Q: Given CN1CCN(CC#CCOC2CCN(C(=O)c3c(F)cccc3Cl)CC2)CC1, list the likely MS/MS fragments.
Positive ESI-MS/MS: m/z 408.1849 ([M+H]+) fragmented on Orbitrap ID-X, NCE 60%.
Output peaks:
156.9850 = 1.00 C7H3ClFO+; 70.0648 = 0.93 C4H8N+; 58.0649 = 0.39 C3H8N+; 113.1071 = 0.30 C6H13N2+; 98.0836 = 0.11 C5H10N2+
108.0806 = 0.07 C7H10N+; 97.0757 = 0.07 C5H9N2+; 99.0914 = 0.07 C5H11N2+
